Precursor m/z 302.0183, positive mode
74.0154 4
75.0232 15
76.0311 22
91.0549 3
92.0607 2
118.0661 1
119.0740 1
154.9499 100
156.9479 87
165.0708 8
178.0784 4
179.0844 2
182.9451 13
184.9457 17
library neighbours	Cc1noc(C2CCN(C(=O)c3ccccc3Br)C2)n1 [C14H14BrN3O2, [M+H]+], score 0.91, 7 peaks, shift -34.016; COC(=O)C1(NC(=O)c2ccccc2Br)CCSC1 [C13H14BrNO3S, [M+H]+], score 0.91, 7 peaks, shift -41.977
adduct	[M+H-CH3OH]+
formula	C16H16BrNO2
precursor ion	C15H13BrNO+
rdbe	9
groups	amide, methoxy, benzene ring, aryl bromide
smiles	c1cc(CNC(=O)c2ccc(Br)cc2)cc(COC)c1
instrument	Bruker timsTOF Pro 2
collision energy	60 eV
ccs	158.9
